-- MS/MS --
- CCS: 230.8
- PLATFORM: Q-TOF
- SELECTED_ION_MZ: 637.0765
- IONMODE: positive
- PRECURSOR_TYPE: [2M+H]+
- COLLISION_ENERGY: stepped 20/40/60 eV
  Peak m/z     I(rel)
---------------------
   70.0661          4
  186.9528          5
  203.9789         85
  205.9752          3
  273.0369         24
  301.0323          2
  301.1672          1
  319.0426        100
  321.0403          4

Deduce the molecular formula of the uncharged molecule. C11H14N2O5S2
Assigned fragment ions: 203.9789 C6H6NO3S2+, 186.9528 C6H3O3S2+, 70.0661 C4H8N+
Proposed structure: Cc1sc(C(=O)N2CCCC2C(=O)O)cc1S(N)(=O)=O
Identity: 1-(5-methyl-4-sulfamoylthiophene-2-carbonyl)pyrrolidine-2-carboxylic acid
